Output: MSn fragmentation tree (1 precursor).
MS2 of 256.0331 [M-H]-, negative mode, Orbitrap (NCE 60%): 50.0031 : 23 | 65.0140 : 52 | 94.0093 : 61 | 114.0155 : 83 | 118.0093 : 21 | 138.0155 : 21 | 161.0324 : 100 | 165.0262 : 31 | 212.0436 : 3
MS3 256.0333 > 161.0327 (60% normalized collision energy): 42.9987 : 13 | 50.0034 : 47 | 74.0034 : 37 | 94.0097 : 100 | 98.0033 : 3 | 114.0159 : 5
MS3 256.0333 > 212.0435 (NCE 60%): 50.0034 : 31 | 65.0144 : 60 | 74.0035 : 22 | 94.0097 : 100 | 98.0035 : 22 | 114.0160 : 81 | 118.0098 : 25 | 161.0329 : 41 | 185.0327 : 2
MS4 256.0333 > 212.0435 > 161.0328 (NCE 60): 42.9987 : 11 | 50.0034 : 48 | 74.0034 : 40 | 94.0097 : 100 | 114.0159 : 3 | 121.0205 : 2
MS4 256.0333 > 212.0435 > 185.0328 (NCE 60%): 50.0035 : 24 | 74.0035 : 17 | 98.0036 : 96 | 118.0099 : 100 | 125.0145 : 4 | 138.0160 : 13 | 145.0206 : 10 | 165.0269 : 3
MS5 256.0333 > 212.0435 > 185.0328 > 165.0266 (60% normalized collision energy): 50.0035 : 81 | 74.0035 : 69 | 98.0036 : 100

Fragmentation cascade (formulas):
C10H5F3N3O2- -(CO2)-> C9H5F3N3- -(C3HN)-> C6H4F3N2-
C10H5F3N3O2- -(CO2)-> C9H5F3N3- -(CHN)-> C8H4F3N2- -(FH)-> C8H3F2N2-
1. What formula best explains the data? C10H6F3N3O2
2. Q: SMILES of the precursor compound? O=C(O)c1ccn(-c2ccc(C(F)(F)F)cn2)n1
